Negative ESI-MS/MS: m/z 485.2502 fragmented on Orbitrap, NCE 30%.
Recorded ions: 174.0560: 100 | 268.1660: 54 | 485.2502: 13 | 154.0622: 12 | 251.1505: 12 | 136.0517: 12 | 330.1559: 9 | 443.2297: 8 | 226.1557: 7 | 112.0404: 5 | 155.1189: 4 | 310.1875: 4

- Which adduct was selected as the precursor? [M-H]-
- Molecular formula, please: C24H34N6O5
- Determine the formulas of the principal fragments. 330.1559 C16H20N5O3-, 268.1660 C13H22N3O3-, 251.1505 C12H19N4O2-, 174.0560 C10H8NO2-, 136.0517 C6H6N3O-
- Loss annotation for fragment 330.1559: C8H13NO2
- Can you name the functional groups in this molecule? amide; guanidine; benzene ring
- Structure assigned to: Ac-Leu-Arg-AMC
- Tentative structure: CC(=O)NC(CC(C)C)C(=O)NC(CCCN=C(N)N)C(=O)Nc1ccc2c(C)cc(=O)oc2c1
